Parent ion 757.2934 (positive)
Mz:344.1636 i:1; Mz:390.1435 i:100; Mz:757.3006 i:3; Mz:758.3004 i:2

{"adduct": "[2M+Na]+", "neutral_mass": "367.1532", "formula": "C20H21N3O4", "fragments": "390.1435 C20H21N3NaO4+", "instrument": "Bruker timsTOF Pro 2", "collision_energy": "20 eV", "ccs": "263.4"}
